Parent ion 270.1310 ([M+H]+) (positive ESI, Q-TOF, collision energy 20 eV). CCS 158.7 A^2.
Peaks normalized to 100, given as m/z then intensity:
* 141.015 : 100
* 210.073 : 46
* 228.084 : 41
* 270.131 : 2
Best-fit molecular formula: C14H17F2NO2
Which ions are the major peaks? 228.084 C11H12F2NO2+, 210.073 C11H10F2NO+, 141.015 C7H3F2O+
Connectivity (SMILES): CC(C)OC1CC(NC(=O)c2cccc(F)c2F)C1
